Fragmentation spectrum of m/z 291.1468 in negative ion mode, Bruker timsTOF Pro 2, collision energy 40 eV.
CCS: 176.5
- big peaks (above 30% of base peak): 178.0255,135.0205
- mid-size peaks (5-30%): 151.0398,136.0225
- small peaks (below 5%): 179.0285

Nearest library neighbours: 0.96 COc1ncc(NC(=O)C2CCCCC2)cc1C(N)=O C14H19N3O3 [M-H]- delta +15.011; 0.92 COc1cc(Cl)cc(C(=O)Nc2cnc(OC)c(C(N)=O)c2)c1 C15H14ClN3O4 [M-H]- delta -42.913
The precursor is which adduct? [M-H]-
Neutral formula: C14H20N4O3
What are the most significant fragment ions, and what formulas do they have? 178.0255 C7H4N3O3-, 135.0205 C6H3N2O2-
Translate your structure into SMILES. COc1ncc(NC(=O)C2CCCC(N)C2)cc1C(N)=O
